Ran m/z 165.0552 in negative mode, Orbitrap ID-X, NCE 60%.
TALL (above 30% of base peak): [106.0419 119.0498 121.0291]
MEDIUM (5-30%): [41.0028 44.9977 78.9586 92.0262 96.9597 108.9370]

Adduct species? [M-H]-. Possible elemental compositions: C7H12F2S (-1.8 ppm), C4H11ClN4O (+2.0 ppm), C9H10O3 (-3.1 ppm). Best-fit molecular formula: C9H10O3. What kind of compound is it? Phenylpropanoids and polyketides / Phenylpropanoic acids. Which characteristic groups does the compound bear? carboxylic acid, phenol, benzene ring. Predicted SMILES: O=C(O)CCc1cccc(O)c1. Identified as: 3-(3-hydroxyphenyl)propanoic acid.
